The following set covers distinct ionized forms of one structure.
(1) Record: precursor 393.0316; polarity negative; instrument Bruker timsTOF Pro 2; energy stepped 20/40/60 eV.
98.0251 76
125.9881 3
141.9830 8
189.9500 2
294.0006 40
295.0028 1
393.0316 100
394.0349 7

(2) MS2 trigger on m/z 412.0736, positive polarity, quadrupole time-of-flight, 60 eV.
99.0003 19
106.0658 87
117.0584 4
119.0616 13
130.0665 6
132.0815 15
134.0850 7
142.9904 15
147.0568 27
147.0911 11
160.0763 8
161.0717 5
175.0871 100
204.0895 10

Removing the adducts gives 394.0389 from 393.0316 as [M-H]-; 394.0398 from 412.0736 as [M+NH4]+.
- Determine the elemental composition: C17H15ClN2O5S
- Note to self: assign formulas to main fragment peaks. from the [M+NH4]+ precursor, 175.0871 C10H11N2O+, 147.0911 C9H11N2+, 132.0815 C9H10N+, 106.0658 C7H8N+, 99.0003 C5H4Cl+
- Known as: 3-chloro-N-{4-[(2,5-dioxopyrrolidin-1-yl)methyl]phenyl}-2-hydroxybenzene-1-sulfonamide
- Resolved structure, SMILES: O=C1CCC(=O)N1Cc1ccc(NS(=O)(=O)c2cccc(Cl)c2O)cc1
